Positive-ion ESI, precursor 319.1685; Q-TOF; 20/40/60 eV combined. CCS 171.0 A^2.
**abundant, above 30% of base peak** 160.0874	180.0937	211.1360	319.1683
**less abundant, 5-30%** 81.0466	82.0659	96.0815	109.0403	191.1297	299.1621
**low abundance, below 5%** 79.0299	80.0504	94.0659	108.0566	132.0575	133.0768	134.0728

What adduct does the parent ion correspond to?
[M+H]+
Exact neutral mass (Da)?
318.1604
Calculated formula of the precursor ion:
C15H20FN6O+
Peak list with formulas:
211.1360 C10H16FN4+; 180.0937 C9H11FN3+; 160.0874 C9H10N3+
Give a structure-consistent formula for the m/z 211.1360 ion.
C10H16FN4+
Product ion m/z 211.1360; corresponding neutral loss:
C5H4N2O
What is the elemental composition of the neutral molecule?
C15H19FN6O
Ring/double-bond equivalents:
9
Key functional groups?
amide; aniline nitrogen; pyrrolidine; pyrazole; pyrimidine
SMILES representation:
FC1CC(CN(C)C(=O)Cc2ccn[nH]2)N(c2ccncn2)C1
